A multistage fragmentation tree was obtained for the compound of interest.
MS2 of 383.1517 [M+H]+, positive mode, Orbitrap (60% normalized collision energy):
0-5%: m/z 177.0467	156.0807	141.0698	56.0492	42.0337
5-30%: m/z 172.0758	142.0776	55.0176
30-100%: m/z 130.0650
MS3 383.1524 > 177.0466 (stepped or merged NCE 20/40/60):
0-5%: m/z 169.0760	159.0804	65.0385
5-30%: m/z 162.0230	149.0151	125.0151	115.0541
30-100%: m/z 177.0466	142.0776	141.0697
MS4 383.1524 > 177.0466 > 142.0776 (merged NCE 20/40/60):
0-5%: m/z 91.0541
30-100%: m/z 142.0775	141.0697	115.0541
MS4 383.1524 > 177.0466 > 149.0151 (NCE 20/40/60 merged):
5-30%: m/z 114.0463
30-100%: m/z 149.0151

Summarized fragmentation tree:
C22H24ClN2O2+ -(C11H14N2O2)-> C11H10Cl+ -(Cl)-> C11H10+
C22H24ClN2O2+ -(C11H14N2O2)-> C11H10Cl+ -(C2H4)-> C9H6Cl+
FORMULA: C22H23ClN2O2
NAME: 1-[4-(4-chlorophenyl)-4-hydroxypiperidin-1-yl]-3-(1H-indol-3-yl)propan-1-one
SMILES: O=C(CCc1c[nH]c2ccccc12)N1CCC(O)(c2ccc(Cl)cc2)CC1
